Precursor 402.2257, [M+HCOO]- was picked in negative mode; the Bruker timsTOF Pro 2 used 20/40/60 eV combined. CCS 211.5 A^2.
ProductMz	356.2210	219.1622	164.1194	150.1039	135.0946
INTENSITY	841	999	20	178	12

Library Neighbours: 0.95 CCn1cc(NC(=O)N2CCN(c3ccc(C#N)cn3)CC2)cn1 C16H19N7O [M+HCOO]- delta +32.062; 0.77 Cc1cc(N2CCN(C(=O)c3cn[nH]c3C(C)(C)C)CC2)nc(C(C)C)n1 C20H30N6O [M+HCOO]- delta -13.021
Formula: C18H27N7O
Precursor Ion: C19H28N7O3-
Name: N-[2-(1H-imidazol-1-yl)ethyl]-4-[6-methyl-2-(propan-2-yl)pyrimidin-4-yl]piperazine-1-carboxamide
Smiles: Cc1cc(N2CCN(C(=O)NCCn3ccnc3)CC2)nc(C(C)C)n1
